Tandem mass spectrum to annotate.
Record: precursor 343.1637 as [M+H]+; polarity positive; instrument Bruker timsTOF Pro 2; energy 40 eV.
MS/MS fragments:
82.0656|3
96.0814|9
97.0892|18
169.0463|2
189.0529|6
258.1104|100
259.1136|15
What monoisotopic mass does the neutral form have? 342.1555. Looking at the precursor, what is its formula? C17H22F3N2O2+. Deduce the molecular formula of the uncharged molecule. C17H21F3N2O2. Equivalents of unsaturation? 7. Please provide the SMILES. O=C(NC1CC1)C1CCCN1CCOc1ccc(C(F)(F)F)cc1.
